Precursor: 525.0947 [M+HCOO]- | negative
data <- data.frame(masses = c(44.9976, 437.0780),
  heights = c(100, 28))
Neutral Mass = 480.0960
Formula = C20H24N4O4S3
Fragments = 437.0780 C18H21N4O3S3-
Rdbe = 11
Smiles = Cc1nc(-c2cc(S(=O)(=O)N3CCC(C(=O)NCCc4cccs4)CC3)c(C)s2)no1
Instrument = Orbitrap ID-X
Collision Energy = NCE 20%
